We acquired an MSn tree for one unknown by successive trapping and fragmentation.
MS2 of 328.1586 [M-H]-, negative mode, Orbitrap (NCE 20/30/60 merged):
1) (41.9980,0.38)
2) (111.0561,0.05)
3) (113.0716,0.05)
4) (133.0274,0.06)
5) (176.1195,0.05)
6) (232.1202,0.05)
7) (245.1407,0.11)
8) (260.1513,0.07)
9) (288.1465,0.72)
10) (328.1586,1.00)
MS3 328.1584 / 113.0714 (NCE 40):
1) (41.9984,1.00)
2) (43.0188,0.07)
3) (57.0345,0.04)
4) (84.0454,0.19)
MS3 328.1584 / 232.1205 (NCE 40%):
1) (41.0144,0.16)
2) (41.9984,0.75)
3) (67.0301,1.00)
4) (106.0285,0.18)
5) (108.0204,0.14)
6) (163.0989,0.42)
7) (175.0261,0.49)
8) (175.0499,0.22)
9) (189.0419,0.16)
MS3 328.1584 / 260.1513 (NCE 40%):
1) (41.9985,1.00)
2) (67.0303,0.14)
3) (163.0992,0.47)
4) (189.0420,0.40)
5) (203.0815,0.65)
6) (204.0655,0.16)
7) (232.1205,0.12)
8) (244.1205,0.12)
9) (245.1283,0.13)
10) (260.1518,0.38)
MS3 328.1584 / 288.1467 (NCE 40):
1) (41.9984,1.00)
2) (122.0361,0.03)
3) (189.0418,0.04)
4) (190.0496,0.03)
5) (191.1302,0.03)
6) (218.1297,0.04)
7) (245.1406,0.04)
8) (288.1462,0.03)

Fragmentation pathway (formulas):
C14H20F2N5O2-, minus C9H11F2N3O gives C5H9N2O-
C14H20F2N5O2-, minus C3H6F2O gives C11H14N5O-
C14H20F2N5O2-, minus CH2F2O gives C13H18N5O-
C14H20F2N5O2-, minus F2H2 gives C14H18N5O2-
Q: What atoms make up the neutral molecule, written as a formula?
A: C14H21F2N5O2
Q: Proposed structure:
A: CC(C)Cn1ncc(NC(=O)N2CCNC(=O)C2C)c1C(F)F
